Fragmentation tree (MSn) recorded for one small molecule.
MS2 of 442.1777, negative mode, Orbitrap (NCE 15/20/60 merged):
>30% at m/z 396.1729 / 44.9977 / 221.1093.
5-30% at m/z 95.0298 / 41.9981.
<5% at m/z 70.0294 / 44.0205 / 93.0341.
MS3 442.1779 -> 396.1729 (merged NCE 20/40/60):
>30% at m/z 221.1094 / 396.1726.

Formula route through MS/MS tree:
C23H25FN3O5- -(CH2O2)-> C22H23FN3O3-
adduct: [M+HCOO]-
formula: C22H24FN3O3
smiles: O=C(NC1CCN(C(=O)C2NCCOc3ccccc32)CC1)c1ccc(F)cc1
